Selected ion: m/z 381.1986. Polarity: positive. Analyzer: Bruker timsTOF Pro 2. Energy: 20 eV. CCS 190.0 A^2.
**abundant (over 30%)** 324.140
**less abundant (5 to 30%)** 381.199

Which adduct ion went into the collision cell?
[M+H]+
Enter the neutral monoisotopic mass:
380.1900
Candidate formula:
C23H25FN2O2
Identify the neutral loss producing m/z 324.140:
C3H7N
Output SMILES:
CN(Cc1ccc(C(=O)NC2CC2)cc1)C(=O)C1(c2cccc(F)c2)CCC1
